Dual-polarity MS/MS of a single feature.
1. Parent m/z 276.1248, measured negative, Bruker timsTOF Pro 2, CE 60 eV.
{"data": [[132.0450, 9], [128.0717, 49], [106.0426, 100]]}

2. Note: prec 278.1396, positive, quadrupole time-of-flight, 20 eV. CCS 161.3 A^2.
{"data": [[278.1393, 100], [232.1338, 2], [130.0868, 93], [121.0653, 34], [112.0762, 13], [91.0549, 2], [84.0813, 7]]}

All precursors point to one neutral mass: 277.1321 from 276.1248 as [M-H]-; 277.1323 from 278.1396 as [M+H]+.
Formula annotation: C15H19NO4
Product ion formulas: from the [M-H]- precursor, 132.0450 C8H6NO-, 128.0717 C6H10NO2-, 106.0426 C7H6O-
Report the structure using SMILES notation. COc1ccccc1CC(=O)N1CCC(C)(C(=O)O)C1
